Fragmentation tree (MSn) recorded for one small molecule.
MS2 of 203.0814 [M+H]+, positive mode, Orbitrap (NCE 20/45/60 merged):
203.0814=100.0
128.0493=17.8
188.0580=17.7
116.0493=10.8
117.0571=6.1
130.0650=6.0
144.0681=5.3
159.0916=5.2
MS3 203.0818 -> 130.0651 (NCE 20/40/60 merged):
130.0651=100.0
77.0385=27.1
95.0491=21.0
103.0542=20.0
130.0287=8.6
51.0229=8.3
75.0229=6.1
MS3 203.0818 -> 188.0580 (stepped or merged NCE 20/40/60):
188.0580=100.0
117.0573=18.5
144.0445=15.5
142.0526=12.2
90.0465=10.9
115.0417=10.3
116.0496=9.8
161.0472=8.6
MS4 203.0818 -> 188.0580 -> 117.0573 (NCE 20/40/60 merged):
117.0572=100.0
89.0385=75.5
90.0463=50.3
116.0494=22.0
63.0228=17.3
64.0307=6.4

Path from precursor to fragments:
C11H11N2O2+ -(C2H3NO2)-> C9H8N+
C11H11N2O2+ -(CH3)-> C10H8N2O2+
{"formula": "C11H10N2O2", "smiles": "CNc1cc(C(=O)O)c2ccccc2n1", "name": "2-(methylamino)quinoline-4-carboxylic acid"}
